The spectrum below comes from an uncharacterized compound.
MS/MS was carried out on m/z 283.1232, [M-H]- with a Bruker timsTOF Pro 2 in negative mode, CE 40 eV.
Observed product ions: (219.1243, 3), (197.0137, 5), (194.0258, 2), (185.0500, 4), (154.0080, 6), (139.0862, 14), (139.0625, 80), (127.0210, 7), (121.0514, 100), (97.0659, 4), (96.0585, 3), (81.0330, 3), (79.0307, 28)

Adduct [M-H]- -> M = 283.1232 + 1.0073 = 284.1305 Da
Formula: C12H20N4O2S, -0.8 ppm, RDBE 5 (one of 26 candidates at 10 ppm).
With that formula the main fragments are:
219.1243 C11H15N4O-, loss of CH4OS
197.0137 C6H5N4O2S-, loss of C6H14
185.0500 C6H9N4OS-, loss of C6H10O
154.0080 C5H4N3OS-, loss of C7H15NO
139.0625 C5H7N4O-, loss of C7H12OS
121.0514 C5H5N4-, loss of C7H14O2S
97.0659 C6H9O-, loss of C6H10N4OS
Product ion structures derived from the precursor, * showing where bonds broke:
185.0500 *Nc1c(C(N)=O)c(SC)nn1C
139.0625 *Nc1c(C(N)=O)c(*)nn1C
97.0659 *C(=O)CC(C)(C)C
Hence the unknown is CSc1nn(C)c(NC(=O)CC(C)(C)C)c1C(N)=O, corresponding to C12H20N4O2S.
